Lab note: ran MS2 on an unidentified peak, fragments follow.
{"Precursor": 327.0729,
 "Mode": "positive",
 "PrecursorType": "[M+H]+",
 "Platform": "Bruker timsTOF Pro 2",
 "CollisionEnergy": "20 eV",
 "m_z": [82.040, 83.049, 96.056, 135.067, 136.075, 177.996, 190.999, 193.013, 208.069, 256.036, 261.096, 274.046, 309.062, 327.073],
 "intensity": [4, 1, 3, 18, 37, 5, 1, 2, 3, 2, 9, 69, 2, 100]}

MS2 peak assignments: 274.046 C10H10F2N3O2S+, 135.067 C6H7N4+, 96.056 C4H6N3+, 82.040 C3H4N3+
Give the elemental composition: C13H12F2N4O2S
What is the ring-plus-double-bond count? 9
Q: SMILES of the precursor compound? c1cc(NS(=O)(=O)c2cc(F)c(C)cc2F)nn1CCC#N
Identify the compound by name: N-[1-(2-cyanoethyl)-1H-pyrazol-3-yl]-2,5-difluoro-4-methylbenzene-1-sulfonamide
